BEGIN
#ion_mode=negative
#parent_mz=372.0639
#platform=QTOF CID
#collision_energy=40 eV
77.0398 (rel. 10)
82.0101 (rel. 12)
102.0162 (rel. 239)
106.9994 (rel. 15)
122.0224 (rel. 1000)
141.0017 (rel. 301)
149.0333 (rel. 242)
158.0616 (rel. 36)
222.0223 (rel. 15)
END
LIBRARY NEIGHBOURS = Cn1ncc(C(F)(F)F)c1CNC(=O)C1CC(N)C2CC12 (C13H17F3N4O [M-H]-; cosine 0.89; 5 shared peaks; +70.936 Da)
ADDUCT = [M-H]-
CANDIDATE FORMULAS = C15H14F3N3O3S (+1.0 ppm), C11H18F6NO2PS (+3.1 ppm), C9H19ClF3N3O5S (+6.9 ppm); 149 CHNOPSFCl formulas within 10 ppm
FORMULA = C15H14F3N3O3S
FRAGMENTS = 158.0616 C10H8NO-, 149.0333 C5H4F3N2-, 141.0017 C6H5O2S-
RDBE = 9
SMILES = Cn1ncc(C(F)(F)F)c1C(=O)NC1CCS(=O)(=O)c2ccccc21
